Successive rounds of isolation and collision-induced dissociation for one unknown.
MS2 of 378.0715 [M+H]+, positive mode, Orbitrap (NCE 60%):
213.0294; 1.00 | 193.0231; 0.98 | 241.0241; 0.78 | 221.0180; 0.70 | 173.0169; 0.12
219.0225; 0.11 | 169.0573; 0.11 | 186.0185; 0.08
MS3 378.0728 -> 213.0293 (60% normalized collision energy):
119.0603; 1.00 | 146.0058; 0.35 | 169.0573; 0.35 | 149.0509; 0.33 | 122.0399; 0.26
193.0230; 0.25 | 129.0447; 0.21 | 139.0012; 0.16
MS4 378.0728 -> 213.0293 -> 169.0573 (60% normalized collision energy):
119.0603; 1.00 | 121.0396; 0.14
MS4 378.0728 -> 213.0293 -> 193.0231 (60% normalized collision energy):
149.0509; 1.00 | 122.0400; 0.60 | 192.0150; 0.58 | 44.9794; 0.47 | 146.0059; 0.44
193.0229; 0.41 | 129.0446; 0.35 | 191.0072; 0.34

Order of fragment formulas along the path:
C17H14F2N3O3S+ -(C8H7NO3)-> C9H7F2N2S+ -(CS)-> C8H7F2N2+
C17H14F2N3O3S+ -(C8H7NO3)-> C9H7F2N2S+ -(FH)-> C9H6FN2S+
Formula: C17H13F2N3O3S. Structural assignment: Cc1cc(C(F)F)nc2sc(C(=O)Nc3ccc4c(c3)OCO4)c(N)c12. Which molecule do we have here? 3-amino-N-(1,3-benzodioxol-5-yl)-6-(difluoromethyl)-4-methylthieno[2,3-b]pyridine-2-carboxamide.
